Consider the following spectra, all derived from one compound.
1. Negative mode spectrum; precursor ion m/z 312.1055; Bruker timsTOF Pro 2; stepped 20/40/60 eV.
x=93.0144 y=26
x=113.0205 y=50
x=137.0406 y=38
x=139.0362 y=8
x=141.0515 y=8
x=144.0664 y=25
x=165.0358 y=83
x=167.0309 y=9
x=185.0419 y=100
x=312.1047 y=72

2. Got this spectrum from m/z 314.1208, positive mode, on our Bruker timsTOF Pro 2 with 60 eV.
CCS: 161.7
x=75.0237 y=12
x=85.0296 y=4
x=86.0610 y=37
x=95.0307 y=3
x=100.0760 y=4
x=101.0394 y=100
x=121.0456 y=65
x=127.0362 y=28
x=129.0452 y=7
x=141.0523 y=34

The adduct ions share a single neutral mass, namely 313.1128 from 312.1055 as [M-H]-; 313.1135 from 314.1208 as [M+H]+.
1. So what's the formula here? C15H17F2NO4
2. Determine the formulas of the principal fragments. from the [M+H]+ precursor, 141.0523 C8H7F2+; 127.0362 C7H5F2+; 100.0760 C5H10NO+; 86.0610 C4H8NO+; 85.0296 C4H5O2+
3. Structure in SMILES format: C(=O)(O)CC1CN(C(=O)CCc2cc(F)ccc2F)CCO1
